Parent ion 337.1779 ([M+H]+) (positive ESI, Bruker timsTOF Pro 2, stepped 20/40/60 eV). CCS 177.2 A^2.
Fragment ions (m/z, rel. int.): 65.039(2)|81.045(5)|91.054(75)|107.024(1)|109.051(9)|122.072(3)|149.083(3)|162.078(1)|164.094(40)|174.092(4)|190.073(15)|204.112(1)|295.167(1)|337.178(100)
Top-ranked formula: C18H20N6O
Can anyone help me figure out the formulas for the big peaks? 174.092 C11H12NO+; 164.094 C7H10N5+; 91.054 C7H7+; 81.045 C4H5N2+
Report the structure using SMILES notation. Cc1nc2ncnn2c(NC2CC(=O)N(Cc3ccccc3)C2)c1C
